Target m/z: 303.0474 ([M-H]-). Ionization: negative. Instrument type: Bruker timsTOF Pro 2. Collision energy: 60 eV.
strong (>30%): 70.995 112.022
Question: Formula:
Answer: C11H16N2O4S2
Question: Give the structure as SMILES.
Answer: Cc1nc(C)c(S(=O)(=O)N2CC(C)C(C(=O)O)C2)s1
